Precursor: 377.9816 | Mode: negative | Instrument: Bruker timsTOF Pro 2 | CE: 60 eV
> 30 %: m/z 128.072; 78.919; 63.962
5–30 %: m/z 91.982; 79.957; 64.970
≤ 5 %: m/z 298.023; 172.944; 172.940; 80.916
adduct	[M-H]-
formula	C13H15BrFNO4S
smiles	O=C(O)C1CCCN(S(=O)(=O)Cc2ccc(Br)c(F)c2)C1
